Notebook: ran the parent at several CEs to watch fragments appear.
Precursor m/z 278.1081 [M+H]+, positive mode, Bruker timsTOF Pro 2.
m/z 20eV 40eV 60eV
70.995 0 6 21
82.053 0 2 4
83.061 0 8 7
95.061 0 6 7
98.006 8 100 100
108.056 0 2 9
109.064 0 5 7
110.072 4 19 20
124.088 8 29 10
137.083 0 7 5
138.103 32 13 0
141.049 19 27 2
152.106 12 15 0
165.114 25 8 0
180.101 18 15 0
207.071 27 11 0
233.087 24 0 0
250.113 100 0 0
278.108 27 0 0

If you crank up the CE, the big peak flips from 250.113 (C11H16N5S+) to 98.006 (C4H4NS+).
What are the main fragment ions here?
250.113 C11H16N5S+; 233.087 C11H13N4S+; 180.101 C8H12N4O+; 165.114 C8H13N4+; 141.049 C6H9N2S+; 138.103 C7H12N3+; 124.088 C6H10N3+; 110.072 C5H8N3+
What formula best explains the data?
C12H15N5OS
Enter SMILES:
C1C(=O)N(c2cnn(C)c2)CCN1Cc1cscn1
